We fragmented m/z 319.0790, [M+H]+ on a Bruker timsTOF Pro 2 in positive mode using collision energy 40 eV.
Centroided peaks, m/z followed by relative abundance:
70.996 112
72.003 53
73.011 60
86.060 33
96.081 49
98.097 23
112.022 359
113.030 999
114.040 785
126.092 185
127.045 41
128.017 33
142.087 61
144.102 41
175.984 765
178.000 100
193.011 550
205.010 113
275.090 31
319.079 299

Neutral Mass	318.0708
Precursor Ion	C12H19N2O4S2+
Fragments	205.010 C6H9N2O2S2+, 193.011 C5H9N2O2S2+, 178.000 C5H8NO2S2+, 175.984 C5H6NO2S2+, 142.087 C7H12NO2+, 126.092 C7H12NO+, 113.030 C5H7NS+, 112.022 C5H6NS+
Formula	C12H18N2O4S2
Rdbe	5
Groups	carboxylic acid; sulfonamide; pyrrolidine; thiazole
Smiles	C(=O)(O)C1CCN(S(=O)(=O)c2sc(C)nc2C)C1CC
